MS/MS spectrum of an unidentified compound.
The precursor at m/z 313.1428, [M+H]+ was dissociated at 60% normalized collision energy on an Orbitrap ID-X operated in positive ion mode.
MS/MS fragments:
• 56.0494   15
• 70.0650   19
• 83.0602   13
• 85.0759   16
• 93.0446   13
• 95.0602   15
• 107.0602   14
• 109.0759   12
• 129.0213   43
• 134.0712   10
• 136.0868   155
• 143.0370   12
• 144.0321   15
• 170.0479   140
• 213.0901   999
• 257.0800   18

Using [M+H]+, the arithmetic 313.1428 - 1.0073 gives 312.1355 Da for M.
Taking C14H21ClN4O2 from the 19 candidates at 5 ppm (+0.7 ppm error, RDBE 6).
Which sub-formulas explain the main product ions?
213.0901 C9H14ClN4+, loss of a Boc group, as isobutene + CO2 (C5H8O2)
170.0479 C7H9ClN3+, loss of C7H13NO2
136.0868 C7H10N3+, loss of C7H12ClNO2
129.0213 C5H6ClN2+, loss of C9H16N2O2
For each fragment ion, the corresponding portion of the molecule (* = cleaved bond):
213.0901 *N1CCN(c2cc(Cl)nc(C)n2)CC1
129.0213 *c1cc(Cl)nc(C)n1
Assigned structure Cc1nc(Cl)cc(N2CCN(C(=O)OC(C)(C)C)CC2)n1; molecular formula C14H21ClN4O2.
